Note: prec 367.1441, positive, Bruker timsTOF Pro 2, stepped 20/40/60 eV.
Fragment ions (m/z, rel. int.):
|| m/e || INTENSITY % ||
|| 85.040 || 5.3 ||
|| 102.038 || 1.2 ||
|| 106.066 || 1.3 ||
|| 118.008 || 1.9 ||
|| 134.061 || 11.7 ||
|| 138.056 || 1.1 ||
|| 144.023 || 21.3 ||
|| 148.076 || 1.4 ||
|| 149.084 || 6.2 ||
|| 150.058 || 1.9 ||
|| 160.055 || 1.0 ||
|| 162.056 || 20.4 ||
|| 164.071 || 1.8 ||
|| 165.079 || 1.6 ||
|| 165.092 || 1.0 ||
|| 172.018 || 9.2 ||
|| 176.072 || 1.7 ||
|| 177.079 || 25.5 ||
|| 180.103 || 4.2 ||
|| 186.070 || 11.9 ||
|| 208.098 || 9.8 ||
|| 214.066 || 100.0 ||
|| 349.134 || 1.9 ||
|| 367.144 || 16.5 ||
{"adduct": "[M+H]+", "formula": "C16H22N4O4S", "smiles": "CCCn1c(O)nnc1SC(C)C(=O)Nc1ccc(OC)c(OC)c1"}
